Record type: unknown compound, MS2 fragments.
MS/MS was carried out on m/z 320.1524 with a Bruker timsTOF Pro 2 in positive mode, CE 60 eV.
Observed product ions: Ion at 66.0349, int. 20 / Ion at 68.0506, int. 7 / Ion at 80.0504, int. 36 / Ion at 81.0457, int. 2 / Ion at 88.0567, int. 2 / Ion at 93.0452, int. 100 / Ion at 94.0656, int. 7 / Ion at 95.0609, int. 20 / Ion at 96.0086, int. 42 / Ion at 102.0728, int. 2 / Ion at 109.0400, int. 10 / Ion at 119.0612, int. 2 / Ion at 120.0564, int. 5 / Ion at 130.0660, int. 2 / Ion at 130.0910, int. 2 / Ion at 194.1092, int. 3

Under [M+H]+, neutral M equals 320.1524 - 1.0073 = 319.1451 Da.
34 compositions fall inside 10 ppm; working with C15H18FN5O2 (+2.1 ppm; RDBE 9).
Going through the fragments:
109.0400 C5H5N2O+, loss of C10H14FN3O
96.0086 C4H2NO2+, loss of C11H17FN4
95.0609 C5H7N2+, loss of C10H12FN3O2
93.0452 C5H5N2+, loss of C10H14FN3O2
68.0506 C4H6N+, loss of C11H13FN4O2
For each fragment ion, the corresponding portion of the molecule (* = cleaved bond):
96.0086 *C(=O)c1ccon1
95.0609 *Cc1cncnc1
93.0452 *Cc1cncnc1
Hence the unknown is CN(CC1CC(F)CN1Cc1cncnc1)C(=O)c1ccon1, corresponding to C15H18FN5O2.
A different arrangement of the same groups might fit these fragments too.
